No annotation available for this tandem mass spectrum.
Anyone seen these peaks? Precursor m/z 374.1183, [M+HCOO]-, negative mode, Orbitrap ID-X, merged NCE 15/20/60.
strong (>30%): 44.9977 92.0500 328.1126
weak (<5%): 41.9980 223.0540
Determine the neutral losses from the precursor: CH2O2 (formic acid from the adduct) to 328.1126. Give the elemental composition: C17H19N3O2S. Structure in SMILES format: O=C(NCCc1ccncc1)c1ccc(OC2CCSC2)nc1.
